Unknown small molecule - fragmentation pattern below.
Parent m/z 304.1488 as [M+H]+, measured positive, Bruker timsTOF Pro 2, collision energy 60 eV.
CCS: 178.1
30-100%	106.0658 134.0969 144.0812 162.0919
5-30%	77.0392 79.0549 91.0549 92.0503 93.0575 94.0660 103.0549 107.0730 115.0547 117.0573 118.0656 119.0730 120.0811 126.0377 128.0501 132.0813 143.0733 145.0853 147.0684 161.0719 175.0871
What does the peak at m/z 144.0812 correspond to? C10H10N+
Loss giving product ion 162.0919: C6H10N2S
What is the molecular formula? C16H21N3OS
What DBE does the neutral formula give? 8
Which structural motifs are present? amide; pyridine; thiazole
Output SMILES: Cc1ccc(C(=O)NCCc2ncc(C)s2)c(C(C)C)n1
